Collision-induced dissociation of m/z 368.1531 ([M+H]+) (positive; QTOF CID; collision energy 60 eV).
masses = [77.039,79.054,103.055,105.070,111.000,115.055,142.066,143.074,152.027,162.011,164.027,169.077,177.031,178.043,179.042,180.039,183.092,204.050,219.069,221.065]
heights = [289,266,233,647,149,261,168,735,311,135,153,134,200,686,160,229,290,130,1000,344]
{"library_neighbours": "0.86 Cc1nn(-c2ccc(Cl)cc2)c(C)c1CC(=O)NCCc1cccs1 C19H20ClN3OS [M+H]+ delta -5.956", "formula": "C21H22ClN3O", "fragments": "219.069 C12H12ClN2+, 143.074 C10H9N+, 105.070 C8H9+", "diagnostic_ions": "77.039 = phenyl", "rdbe": "12", "groups": "amide, benzene ring, pyrazole, aryl chloride", "smiles": "Cc1nn(-c2ccc(Cl)cc2)c(C)c1CC(=O)NCCc1ccccc1"}
